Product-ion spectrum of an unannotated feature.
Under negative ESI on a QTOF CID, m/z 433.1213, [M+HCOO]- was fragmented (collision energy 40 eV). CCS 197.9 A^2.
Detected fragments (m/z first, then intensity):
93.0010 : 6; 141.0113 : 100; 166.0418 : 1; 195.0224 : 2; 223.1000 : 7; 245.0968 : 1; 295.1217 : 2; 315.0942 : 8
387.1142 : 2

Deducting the [M+HCOO]- adduct from the precursor gives 433.1213 - 44.9982 = 388.1231 Da.
Considering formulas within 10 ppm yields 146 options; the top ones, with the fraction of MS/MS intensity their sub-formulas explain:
C10H16F4N8O4 +0.1 ppm, 100%
C18H21ClN6S -1.5 ppm, 100%
C17H25ClN2O4S +1.9 ppm, 100%
C23H17FN2O3 +2.0 ppm, 100%
No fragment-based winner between C17H25ClN2O4S and C10H16F4N8O4; C17H25ClN2O4S is assigned (+1.9 ppm, RDBE 6).
Subformula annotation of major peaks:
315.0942 C14H20ClN2O2S-, loss of C4H6O4
223.1000 C12H16ClN2-, loss of C6H10O6S
141.0113 C7H6ClO-, loss of C11H20N2O5S
93.0010 C2H5O2S-, loss of C16H21ClN2O4
Best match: C1CC(NC(=O)C(C)Oc2ccc(Cl)cc2C)CCN1S(=O)(=O)CC [C17H25ClN2O4S]
